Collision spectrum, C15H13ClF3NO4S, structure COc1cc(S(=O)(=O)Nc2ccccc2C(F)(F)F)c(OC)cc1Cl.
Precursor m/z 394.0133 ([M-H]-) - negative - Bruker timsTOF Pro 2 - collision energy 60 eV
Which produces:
88.000 58;
90.034 40 [C6H4N-];
128.975 29;
159.030 27;
160.038 100 [C7H5F3N-];
168.025 29;
208.038 27;
211.991 58;
224.015 44;
259.992 48;
264.027 35;
300.004 70
CCS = 177.0
